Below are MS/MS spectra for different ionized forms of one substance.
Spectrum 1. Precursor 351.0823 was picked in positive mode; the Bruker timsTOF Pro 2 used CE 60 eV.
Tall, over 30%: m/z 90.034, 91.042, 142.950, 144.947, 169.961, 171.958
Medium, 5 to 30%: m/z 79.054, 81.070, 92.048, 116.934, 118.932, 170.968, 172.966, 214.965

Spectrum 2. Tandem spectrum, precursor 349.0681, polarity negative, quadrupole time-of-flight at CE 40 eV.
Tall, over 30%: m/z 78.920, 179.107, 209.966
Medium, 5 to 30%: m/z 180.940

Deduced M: 350.0750 from 351.0823 as [M+H]+; 350.0754 from 349.0681 as [M-H]-.
Formula	C15H19BrN4O
Fragments	from the [M-H]- precursor, 179.107 C9H13N3O-; 78.920 Br-
Name	N-[(5-bromopyridin-3-yl)methyl]-5-(cyclohexylmethyl)-1,3,4-oxadiazol-2-amine
Smiles	Brc1cncc(CNc2nnc(CC3CCCCC3)o2)c1
